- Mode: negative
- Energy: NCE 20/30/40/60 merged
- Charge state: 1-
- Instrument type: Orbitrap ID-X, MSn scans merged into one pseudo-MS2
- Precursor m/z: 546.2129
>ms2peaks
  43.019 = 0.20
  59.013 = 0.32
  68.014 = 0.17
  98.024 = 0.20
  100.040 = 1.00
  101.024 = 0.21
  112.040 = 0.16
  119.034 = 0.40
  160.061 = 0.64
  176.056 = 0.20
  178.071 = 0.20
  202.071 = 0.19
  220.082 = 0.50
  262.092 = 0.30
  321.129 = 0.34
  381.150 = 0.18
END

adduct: [M+HCOO]-
formula: C18H35N3O13
rdbe: 3
np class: Carbohydrates > Polyols > Amino cyclitols
groups: alcohol; primary amine; glycoside
name: D-Glucosaminide
smiles: NC1C(OC2C(CO)OC(OC3C(CO)OC(O)C(N)C3O)C(N)C2O)OC(CO)C(O)C1O
